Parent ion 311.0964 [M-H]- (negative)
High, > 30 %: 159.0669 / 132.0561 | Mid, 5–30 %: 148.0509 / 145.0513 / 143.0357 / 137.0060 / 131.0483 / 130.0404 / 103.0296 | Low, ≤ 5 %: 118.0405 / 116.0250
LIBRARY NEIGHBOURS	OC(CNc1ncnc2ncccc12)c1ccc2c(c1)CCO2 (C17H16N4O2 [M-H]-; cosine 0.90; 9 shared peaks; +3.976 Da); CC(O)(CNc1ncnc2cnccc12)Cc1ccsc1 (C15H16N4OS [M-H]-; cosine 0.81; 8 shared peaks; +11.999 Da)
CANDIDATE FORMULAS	C8H20N6O3S2 (-0.5 ppm), C12H21FO6S (-2.0 ppm), C8H17F5N4OS (-2.1 ppm), C16H16N4OS (-2.6 ppm); 25 CHNOPSFCl formulas within 5 ppm
FORMULA	C16H16N4OS
FRAGMENTS	159.0669 C8H7N4-, 145.0513 C7H5N4-, 143.0357 C7H3N4-, 137.0060 C7H5OS-, 132.0561 C7H6N3-, 131.0483 C7H5N3-, 130.0404 C7H4N3-
SMILES	CSc1ccc(C(O)CNc2ncnc3ncccc23)cc1
INSTRUMENT	Orbitrap ID-X
COLLISION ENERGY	NCE 60
